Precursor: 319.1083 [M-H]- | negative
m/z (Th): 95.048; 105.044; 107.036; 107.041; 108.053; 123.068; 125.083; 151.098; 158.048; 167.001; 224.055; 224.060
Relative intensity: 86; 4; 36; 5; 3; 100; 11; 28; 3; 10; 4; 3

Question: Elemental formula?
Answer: C14H17ClN6O
Question: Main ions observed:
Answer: 224.060 C10H11ClN3O-; 167.001 C7H4ClN2O-; 158.048 C7H4N5-; 151.098 C7H11N4-; 125.083 C5H9N4-; 123.068 C5H7N4-; 107.036 C4H3N4-; 105.044 C6H5N2-
Question: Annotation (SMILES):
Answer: Cc1nnc2n1CC(C(=O)NCc1ccc(Cl)cn1)N(C)C2
Question: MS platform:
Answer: Bruker timsTOF Pro 2
Question: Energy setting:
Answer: 40 eV
Question: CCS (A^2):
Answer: 175.5
